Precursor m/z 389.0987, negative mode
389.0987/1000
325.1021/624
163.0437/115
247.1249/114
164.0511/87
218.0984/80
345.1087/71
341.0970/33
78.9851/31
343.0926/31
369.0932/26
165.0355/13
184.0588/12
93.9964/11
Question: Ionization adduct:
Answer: [M-H]-
Question: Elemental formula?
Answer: C16H20F2N2O5S
Question: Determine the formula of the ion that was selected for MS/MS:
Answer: C16H19F2N2O5S-
Question: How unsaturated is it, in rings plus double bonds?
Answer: 7
Question: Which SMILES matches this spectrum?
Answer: Cc1cc(C(=O)N(CC(=O)O)C2CCN(S(C)(=O)=O)CC2)c(F)cc1F
Question: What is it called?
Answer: 2-[1-(2,4-difluoro-5-methylphenyl)-N-(1-methanesulfonylpiperidin-4-yl)formamido]acetic acid
Question: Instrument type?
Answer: Bruker timsTOF Pro 2
Question: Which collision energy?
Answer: 20 eV
Question: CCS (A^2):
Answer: 185.7
